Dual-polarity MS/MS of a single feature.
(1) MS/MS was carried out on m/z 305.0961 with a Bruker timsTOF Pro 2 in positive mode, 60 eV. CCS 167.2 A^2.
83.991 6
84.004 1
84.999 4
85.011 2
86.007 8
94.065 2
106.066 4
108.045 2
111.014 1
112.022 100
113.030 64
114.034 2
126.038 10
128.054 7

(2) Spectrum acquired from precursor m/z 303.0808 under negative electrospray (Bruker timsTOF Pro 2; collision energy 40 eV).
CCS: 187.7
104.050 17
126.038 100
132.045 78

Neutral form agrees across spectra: 304.0888 from 305.0961 as [M+H]+; 304.0881 from 303.0808 as [M-H]-.
What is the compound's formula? C15H16N2O3S. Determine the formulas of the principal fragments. from the [M-H]- precursor, 132.045 C8H6NO-; 126.038 C6H8NS-; 104.050 C7H6N-. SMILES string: CC(C)c1ncc(C(=O)Nc2ccc(CC(=O)O)cc2)s1.
